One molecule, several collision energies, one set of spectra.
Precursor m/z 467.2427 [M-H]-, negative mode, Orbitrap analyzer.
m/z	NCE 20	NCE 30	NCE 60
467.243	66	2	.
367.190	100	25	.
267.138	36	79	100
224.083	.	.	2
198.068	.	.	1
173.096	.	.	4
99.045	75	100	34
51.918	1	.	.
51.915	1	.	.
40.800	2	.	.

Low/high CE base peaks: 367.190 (C23H27O4-) / 267.138 (C18H19O2-).
Question: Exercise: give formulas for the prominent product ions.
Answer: 367.190 C23H27O4-, 267.138 C18H19O2-, 99.045 C5H7O2-
Question: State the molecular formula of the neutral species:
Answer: C28H36O6
Question: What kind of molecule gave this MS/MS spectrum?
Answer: Benzenoids > Benzene and substituted derivatives > Diphenylmethanes
Question: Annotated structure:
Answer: CCC(C)(Oc1ccc(C2(c3ccc(OC(C)(CC)C(=O)O)cc3)CCCCC2)cc1)C(=O)O
Question: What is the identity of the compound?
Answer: clinofibrate
